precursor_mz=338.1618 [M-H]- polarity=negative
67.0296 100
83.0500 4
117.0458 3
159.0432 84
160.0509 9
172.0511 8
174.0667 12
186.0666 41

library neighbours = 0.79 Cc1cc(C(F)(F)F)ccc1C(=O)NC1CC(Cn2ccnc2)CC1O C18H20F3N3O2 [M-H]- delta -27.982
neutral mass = 339.1695
formula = C18H21N5O2
precursor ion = C18H20N5O2-
groups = alcohol, methoxy, benzene ring, imidazole, pyrimidine
smiles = COc1cccc2c(NC3CC(Cn4ccnc4)CC3O)ncnc12
instrument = Orbitrap ID-X
collision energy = 60% (normalized)
